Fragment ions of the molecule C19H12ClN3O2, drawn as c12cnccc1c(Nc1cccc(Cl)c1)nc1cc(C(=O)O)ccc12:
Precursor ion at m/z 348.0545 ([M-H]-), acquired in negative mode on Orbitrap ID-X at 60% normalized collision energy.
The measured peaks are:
268.087 100 C18H10N3-
304.064 47 C18H11ClN3-
218.071 28
302.047 25 C18H9ClN3-
267.079 22 C18H9N3-
266.071 21 C18H8N3-
